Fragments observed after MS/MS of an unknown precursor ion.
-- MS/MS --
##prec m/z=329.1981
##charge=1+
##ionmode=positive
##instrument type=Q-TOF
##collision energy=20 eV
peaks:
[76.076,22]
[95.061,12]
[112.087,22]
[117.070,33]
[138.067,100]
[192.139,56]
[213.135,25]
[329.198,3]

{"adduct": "[M+H]+", "neutral_mass": "328.1899", "formula": "C18H24N4O2", "rdbe": "9", "groups": "alcohol, urea, benzene ring, imidazole", "smiles": "Cn1ccnc1CNC(=O)N(CCCO)C1CCc2ccccc21"}
